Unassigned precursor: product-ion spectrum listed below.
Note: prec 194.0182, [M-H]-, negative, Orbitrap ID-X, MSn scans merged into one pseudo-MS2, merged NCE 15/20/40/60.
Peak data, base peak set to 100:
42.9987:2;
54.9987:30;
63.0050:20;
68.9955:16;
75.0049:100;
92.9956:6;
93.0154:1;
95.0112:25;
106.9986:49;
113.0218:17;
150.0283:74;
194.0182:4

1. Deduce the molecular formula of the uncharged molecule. C5H4F3N3O2
2. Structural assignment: FC(F)(F)c1c(C(=O)O)nnn1C
